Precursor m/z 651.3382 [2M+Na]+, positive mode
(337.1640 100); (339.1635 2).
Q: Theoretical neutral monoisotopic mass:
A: 314.1743
Q: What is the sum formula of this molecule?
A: C17H22N4O2
Q: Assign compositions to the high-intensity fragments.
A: 337.1640 C17H22N4NaO2+
Q: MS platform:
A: Bruker timsTOF Pro 2
Q: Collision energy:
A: 40 eV
Q: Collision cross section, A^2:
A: 256.6
